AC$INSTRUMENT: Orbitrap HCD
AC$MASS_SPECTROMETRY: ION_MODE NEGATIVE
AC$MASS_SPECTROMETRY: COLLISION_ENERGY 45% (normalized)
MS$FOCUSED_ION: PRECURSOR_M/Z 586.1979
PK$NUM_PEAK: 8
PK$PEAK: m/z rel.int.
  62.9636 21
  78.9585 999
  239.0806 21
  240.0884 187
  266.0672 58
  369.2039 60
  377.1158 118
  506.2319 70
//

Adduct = [M-H]-
Formula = C26H31FN7O6P
Class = Benzodiazines
Name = Barasertib
Smiles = CCN(CCCOc1ccc2c(Nc3cc(CC(=O)Nc4cccc(F)c4)[nH]n3)ncnc2c1)CCOP(=O)(O)O
